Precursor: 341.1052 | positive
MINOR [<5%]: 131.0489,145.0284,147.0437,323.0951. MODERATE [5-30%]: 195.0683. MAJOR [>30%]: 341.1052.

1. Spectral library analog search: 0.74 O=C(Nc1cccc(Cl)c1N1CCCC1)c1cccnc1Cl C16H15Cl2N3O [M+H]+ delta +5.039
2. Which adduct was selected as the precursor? [M+H]+
3. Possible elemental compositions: C10H19ClFN6O2P (-0.1 ppm), C19H17ClN2O2 (+0.2 ppm), C13H22Cl2F4O (-1.4 ppm), C14H18Cl2N6 (+2.7 ppm), C17H16N4O2S (-4.3 ppm); 43 CHNOPSFCl formulas within 5 ppm
4. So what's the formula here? C19H17ClN2O2
5. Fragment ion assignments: 323.0951 C19H16ClN2O+, 195.0683 C10H12ClN2+, 147.0437 C9H7O2+
6. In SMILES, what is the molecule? O=C(Nc1cccc(Cl)c1N1CCCC1)c1cc2ccccc2o1
7. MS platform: Orbitrap ID-X
8. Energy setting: 20% (normalized)
